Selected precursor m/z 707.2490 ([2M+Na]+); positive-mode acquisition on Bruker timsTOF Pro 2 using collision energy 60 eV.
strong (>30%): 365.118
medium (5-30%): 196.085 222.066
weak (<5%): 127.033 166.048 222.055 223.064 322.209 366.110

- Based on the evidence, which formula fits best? C18H16F2N4O
- Fragment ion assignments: 365.118 C18H16F2N4NaO+
- Which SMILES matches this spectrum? Cc1cc(NC(=O)NCc2ccc(F)cc2F)nn1-c1ccccc1
- Name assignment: 1-[(2,4-difluorophenyl)methyl]-3-(5-methyl-1-phenyl-1H-pyrazol-3-yl)urea
